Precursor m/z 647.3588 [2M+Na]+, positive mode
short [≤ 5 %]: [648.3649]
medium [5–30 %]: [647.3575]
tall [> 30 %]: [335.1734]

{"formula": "C19H24N2O2", "instrument": "Bruker timsTOF Pro 2", "collision_energy": "20 eV", "ccs": "263.1"}
